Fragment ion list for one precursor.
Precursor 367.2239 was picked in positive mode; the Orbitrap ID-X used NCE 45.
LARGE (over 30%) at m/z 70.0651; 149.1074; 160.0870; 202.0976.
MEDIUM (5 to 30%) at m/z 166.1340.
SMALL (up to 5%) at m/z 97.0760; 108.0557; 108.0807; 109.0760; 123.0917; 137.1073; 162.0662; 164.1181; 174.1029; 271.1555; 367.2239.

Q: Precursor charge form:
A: [M+H]+
Q: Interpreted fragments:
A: 202.0976 C11H12N3O+, 166.1340 C9H16N3+, 160.0870 C9H10N3+, 149.1074 C9H13N2+, 70.0651 C4H8N+
Q: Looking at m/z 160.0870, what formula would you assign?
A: C9H10N3+
Q: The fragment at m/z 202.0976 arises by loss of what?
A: C9H15N3
Q: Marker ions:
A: 70.0651 = pyrrolinium (proline/pyrrolidine immonium)
Q: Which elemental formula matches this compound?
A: C20H26N6O
Q: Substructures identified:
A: amide; pyrrolidine; pyrazole; pyrimidine
Q: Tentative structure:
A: Cc1nc2ccnn2c(C)c1CCC(=O)N1CCCC1c1c(C)n[nH]c1C
